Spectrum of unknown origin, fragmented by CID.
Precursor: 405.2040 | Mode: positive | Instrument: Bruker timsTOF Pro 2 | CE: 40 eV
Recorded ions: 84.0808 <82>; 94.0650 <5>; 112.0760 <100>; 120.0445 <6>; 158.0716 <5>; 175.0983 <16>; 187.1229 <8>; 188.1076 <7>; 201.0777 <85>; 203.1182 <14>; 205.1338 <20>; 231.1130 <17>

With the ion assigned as [M+H]+, the free molecule has mass 405.2040 - 1.0073 = 404.1967.
Neutral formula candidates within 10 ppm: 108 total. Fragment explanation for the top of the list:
C17H27F3N6S -0.7 ppm, 100%
C19H25FN6O3 -1.2 ppm, 100%
C22H24N6O2 +1.6 ppm, 100%
C20H29N4O3P -2.5 ppm, 100%
C22H32N2OS2 +2.8 ppm, 100%
Result: C22H24N6O2 (+1.6 ppm, RDBE 14). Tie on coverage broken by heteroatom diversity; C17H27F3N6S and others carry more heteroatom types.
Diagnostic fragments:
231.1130 C13H15N2O2+, loss of C9H10N4
205.1338 C12H17N2O+, loss of C10H8N4O
203.1182 C12H15N2O+, loss of C10H10N4O
201.0777 C10H9N4O+, loss of C12H16N2O
188.1076 C12H14NO+, loss of C10H11N5O
187.1229 C12H15N2+, loss of C10H10N4O2
175.0983 C9H11N4+, loss of C13H14N2O2
112.0760 C6H10NO+, loss of C16H15N5O
84.0808 C5H10N+, loss of C17H15N5O2; tetrahydropyridinium (piperidine type)
Product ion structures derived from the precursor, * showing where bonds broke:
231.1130 *C(=O)N1CCCC(C(=O)Nc2ccccc2)C1
205.1338 *N1CCCC(C(=O)Nc2ccccc2)C1
203.1182 *N1CCCC(C(=O)Nc2ccccc2)C1
201.0777 *C(=O)NCc1ccnc(-n2cccn2)c1
The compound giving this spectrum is N3-phenyl-N1-{[2-(1H-pyrazol-1-yl)pyridin-4-yl]methyl}piperidine-1,3-dicarboxamide, C22H24N6O2, SMILES O=C(Nc1ccccc1)C1CCCN(C(=O)NCc2ccnc(-n3cccn3)c2)C1.
